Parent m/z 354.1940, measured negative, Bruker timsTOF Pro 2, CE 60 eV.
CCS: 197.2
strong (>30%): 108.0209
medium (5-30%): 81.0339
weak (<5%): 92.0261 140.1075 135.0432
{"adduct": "[M-H]-", "neutral_mass": "355.2008", "formula": "C19H25N5O2", "smiles": "CCC(CC)N1CC(C(=O)Nc2cnn(Cc3ccccn3)c2)CC1=O"}
